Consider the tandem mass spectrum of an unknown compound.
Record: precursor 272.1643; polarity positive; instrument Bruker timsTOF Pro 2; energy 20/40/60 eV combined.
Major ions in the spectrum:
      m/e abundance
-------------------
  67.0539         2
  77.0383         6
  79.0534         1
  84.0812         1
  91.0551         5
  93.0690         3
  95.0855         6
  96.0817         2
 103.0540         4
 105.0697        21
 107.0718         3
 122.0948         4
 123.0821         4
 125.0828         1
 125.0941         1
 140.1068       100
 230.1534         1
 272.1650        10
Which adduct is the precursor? [M+H-NH3]+
Assigned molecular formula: C17H24N2O2
What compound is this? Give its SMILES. C(C(=O)NC1C2CCOC2C1(C)C)C(N)c1ccccc1
